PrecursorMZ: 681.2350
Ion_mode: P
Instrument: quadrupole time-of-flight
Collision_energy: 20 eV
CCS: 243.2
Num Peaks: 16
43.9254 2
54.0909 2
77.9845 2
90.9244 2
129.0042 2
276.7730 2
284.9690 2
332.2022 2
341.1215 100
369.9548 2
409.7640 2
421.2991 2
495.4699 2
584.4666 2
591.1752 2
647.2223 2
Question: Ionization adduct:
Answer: [2M+H]+
Question: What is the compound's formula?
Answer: C15H15F3N4O2
